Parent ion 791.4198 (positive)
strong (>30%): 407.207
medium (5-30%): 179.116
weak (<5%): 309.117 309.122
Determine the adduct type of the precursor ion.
[2M+Na]+
Neutral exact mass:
384.2161
What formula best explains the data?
C21H28N4O3
Assign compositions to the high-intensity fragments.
179.116 C8H16N2NaO+
Substructure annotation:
amide, tertiary amine, benzene ring, morpholine
Tentative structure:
CC(C)(C)c1noc(-c2ccccc2C(=O)NCC2CN(C3CC3)CCO2)n1
Instrument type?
Bruker timsTOF Pro 2
Collision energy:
stepped 20/40/60 eV
Collision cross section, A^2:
283.0
